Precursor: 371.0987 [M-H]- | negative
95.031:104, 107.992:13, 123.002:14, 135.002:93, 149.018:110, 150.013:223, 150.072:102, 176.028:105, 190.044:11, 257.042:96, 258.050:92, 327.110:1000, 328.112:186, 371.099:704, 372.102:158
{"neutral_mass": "372.1056", "formula": "C18H17FN4O2S", "neutral_losses": "CO2 (carbon dioxide) to 327.110", "groups": "carboxylic acid; tertiary amine; benzene ring; piperazine; thiophene; pyrimidine; aryl fluoride", "name": "5-fluoro-2-[(4-{thieno[2,3-d]pyrimidin-4-yl}piperazin-1-yl)methyl]benzoic acid", "smiles": "O=C(O)c1cc(F)ccc1CN1CCN(c2ncnc3sccc23)CC1", "instrument": "Bruker timsTOF Pro 2", "collision_energy": "20/40/60 eV combined", "ccs": "190.2"}
